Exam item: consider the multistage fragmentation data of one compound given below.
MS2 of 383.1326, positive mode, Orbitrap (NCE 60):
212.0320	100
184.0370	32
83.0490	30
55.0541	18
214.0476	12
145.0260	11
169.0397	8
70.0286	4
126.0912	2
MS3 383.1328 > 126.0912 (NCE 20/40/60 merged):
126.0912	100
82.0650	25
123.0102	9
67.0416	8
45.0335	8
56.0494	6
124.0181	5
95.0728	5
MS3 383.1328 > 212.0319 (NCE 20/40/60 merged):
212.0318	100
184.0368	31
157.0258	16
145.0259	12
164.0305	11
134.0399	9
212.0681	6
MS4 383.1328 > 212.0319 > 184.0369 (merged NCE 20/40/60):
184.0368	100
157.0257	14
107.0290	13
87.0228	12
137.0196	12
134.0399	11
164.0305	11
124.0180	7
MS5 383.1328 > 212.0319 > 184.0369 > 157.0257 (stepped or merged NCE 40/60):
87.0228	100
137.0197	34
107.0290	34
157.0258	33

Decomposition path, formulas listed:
C17H18F3N4O3+ -(C10H6F3N3O2)-> C7H12NO+
The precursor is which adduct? [M+H]+. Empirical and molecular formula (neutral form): C17H17F3N4O3. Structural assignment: O=C(c1cn(-c2cccc(C(F)(F)F)c2)nn1)N1CCOCC12CCOC2.
